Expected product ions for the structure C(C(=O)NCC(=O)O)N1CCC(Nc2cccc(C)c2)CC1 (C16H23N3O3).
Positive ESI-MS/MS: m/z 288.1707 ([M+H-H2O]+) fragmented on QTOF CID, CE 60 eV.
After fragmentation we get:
> 30 %: m/z 91.055 / 119.086 / 130.067 / 131.083 / 141.069 / 142.076 / 143.076 / 144.081 / 145.088 / 158.097 / 169.078 / 212.119
5–30 %: m/z 115.055 / 116.060 / 117.070 / 155.062 / 156.079 / 170.085 / 171.092 / 202.135
